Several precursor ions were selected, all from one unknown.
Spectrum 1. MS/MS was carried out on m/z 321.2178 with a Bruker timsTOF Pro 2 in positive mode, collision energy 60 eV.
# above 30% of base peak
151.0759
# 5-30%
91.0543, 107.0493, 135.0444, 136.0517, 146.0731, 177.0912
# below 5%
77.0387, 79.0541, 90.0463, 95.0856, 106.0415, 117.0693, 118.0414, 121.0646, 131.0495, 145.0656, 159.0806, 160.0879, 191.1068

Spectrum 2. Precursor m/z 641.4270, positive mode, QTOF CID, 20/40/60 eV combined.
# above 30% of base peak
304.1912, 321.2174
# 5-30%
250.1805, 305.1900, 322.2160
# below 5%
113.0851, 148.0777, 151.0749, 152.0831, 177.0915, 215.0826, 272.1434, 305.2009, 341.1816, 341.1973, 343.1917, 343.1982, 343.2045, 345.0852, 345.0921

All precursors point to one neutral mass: 320.2105 from 321.2178 as [M+H]+, 320.2099 from 641.4270 as [2M+H]+.
Q: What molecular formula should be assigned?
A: C18H28N2O3
Q: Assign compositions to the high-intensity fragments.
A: from the [2M+H]+ precursor, 321.2174 C18H29N2O3+; 304.1912 C18H26NO3+; 250.1805 C15H24NO2+
Q: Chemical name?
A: 3-amino-1-{2-[2-(3,4-dimethoxyphenyl)ethyl]piperidin-1-yl}propan-1-one
Q: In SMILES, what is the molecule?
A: COc1ccc(CCC2CCCCN2C(=O)CCN)cc1OC
